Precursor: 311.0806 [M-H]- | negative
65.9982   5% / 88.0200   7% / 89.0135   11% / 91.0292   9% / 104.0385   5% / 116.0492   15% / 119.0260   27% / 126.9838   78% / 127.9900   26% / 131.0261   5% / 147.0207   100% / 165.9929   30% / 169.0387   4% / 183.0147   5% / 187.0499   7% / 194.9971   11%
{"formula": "C14H17ClN2O4", "groups": "carboxylic acid, amide, pyridine, aryl chloride", "smiles": "CC(C)Oc1ncc(C(=O)N(CC(=O)O)C2CC2)cc1Cl", "instrument": "Bruker timsTOF Pro 2", "collision_energy": "60 eV", "ccs": "183.2"}
